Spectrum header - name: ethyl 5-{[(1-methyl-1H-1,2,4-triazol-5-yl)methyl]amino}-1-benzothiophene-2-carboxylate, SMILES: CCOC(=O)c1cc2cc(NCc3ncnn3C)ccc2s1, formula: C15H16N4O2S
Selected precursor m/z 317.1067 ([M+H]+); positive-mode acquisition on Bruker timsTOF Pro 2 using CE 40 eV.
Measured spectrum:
Dominant [>30%]: [84.056; 206.028]
Intermediate [5-30%]: [134.019; 193.020; 208.025; 234.059]
Minor [<5%]: [118.065; 221.051]
